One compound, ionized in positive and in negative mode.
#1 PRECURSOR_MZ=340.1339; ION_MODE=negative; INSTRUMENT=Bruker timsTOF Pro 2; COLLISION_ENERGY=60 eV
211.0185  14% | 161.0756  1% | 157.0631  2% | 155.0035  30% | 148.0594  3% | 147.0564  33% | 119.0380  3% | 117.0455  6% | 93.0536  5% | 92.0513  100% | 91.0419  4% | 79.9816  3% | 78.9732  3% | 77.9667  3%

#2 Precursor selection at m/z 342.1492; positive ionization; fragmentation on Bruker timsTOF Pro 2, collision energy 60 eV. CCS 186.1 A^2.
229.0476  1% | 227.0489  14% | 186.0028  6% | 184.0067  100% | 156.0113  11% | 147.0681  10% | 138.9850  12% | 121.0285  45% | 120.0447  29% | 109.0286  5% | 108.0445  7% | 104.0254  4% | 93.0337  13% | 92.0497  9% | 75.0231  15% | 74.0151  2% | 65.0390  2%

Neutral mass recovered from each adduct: 341.1412 from 340.1339 as [M-H]-, 341.1419 from 342.1492 as [M+H]+.
{"formula": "C15H23N3O4S", "fragments": "from the [M+H]+ precursor, 227.0489 C9H11N2O3S+, 184.0067 C7H6NO3S+, 120.0447 C7H6NO+, 93.0337 C6H5O+, 75.0231 C6H3+", "smiles": "O=S(N)(=O)c1ccc(C(=O)NCCN2CCOCC2(C)C)cc1"}
